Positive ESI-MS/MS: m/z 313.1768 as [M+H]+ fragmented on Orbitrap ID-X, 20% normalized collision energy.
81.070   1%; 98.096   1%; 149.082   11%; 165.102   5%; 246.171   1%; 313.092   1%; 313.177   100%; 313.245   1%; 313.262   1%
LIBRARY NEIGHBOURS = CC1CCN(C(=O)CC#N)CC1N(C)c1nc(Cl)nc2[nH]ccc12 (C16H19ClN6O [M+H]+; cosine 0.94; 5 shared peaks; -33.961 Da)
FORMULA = C16H20N6O
CLASS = N-acylpiperidines
SMILES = CC1CCN(C(=O)CC#N)CC1N(C)c1ncnc2[nH]ccc12
NAME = Tofacitinib
